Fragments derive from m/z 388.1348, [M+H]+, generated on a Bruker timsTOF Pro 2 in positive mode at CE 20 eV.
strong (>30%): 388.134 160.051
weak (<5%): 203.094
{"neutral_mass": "387.1262", "formula": "C19H19ClFN5O", "smiles": "Cc1ccn2ncc(C(=O)N3CCN(Cc4c(F)cccc4Cl)CC3)c2n1"}
